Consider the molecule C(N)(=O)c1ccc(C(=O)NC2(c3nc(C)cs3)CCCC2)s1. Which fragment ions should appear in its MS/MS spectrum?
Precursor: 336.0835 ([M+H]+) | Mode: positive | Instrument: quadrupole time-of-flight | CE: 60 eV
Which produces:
# INTENSE (>30%)
100.022 [C4H6NS+],112.022 [C5H6NS+],166.070 [C9H12NS+]
# MODERATE (5-30%)
73.011,110.991 [C5H3OS+],132.082,137.030 [C7H7NS+],138.038 [C7H8NS+],150.038 [C8H8NS+],151.046 [C8H9NS+],164.054 [C9H10NS+]
# FAINT (<5%)
72.004,85.011 [C4H5S+],91.055,94.066 [C6H8N+],123.015 [C6H5NS+],153.997 [C6H4NO2S+]
CCS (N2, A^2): 179.3
